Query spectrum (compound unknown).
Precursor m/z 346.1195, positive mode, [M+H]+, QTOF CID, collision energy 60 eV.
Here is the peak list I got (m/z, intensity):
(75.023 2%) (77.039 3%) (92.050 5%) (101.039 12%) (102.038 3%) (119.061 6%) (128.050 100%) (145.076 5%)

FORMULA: C20H15N3O3
SMILES: Cc1ccc2nc(COC(=O)c3ccc4ccccc4n3)cc(=O)n2c1
